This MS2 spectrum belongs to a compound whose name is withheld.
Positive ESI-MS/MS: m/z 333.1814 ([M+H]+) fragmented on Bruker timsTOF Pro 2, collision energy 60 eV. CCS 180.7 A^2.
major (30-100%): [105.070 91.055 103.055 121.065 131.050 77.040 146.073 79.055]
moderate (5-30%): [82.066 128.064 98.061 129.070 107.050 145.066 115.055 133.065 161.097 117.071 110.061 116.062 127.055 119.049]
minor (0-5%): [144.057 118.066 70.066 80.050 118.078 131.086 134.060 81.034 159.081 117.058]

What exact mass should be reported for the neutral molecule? 332.1736. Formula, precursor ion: C18H25N2O4+. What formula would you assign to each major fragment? 131.050 C9H7O+; 121.065 C8H9O+; 105.070 C8H9+; 103.055 C8H7+; 91.055 C7H7+. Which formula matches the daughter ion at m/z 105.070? C8H9+. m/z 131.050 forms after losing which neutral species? C9H18N2O3. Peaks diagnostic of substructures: 77.040 = phenyl. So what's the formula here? C18H24N2O4. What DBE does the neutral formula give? 8. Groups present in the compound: carboxylic acid; amide; methoxy; secondary amine; benzene ring; piperidine. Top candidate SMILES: COc1ccccc1C1(CNC(=O)C2CCC(C(=O)O)NC2)CC1.
